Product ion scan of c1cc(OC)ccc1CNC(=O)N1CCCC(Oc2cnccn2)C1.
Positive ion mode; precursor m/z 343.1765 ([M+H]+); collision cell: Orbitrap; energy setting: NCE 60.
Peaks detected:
> 30 %: 121.0645 84.0805
5–30 %: 56.0493
≤ 5 %: 91.0539
